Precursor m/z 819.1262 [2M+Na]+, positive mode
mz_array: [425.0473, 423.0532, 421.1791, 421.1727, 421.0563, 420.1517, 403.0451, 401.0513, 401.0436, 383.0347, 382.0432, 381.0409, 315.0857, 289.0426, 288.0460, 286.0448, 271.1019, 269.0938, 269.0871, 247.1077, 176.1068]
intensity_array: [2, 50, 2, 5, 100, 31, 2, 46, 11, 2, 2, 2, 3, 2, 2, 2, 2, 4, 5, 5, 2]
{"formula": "C18H17ClF2N2O2S", "smiles": "CC(F)(F)C1(C(=O)Nc2ccc(Cl)c(C(=O)NCc3cccs3)c2)CC1", "instrument": "Bruker timsTOF Pro 2", "collision_energy": "60 eV", "ccs": "269.3"}
